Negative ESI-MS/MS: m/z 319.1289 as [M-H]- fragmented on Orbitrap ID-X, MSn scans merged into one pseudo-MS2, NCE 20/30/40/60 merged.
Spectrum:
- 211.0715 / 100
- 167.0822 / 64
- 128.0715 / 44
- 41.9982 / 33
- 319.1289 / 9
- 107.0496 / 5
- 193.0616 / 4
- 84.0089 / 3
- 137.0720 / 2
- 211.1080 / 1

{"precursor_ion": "C16H19N2O5-", "formula": "C16H20N2O5", "groups": "carboxylic acid; amide; carbamate; benzene ring; pyrrolidine", "smiles": "c1cccc(COC(=O)NCC(=O)N2CCCC2(C)C(=O)O)c1"}
